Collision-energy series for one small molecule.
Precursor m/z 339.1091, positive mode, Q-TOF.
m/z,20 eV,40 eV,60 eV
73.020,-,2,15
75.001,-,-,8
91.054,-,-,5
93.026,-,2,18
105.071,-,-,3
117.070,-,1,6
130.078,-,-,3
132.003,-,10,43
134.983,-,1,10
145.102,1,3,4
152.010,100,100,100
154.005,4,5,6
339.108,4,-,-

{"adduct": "[M+H]+", "fragments": "152.010 C3H4F2N3S+, 134.983 C3HF2N2S+", "formula": "C15H16F2N4OS", "smiles": "O=C(NCC1CCCc2ccccc21)Nc1nnc(C(F)F)s1"}
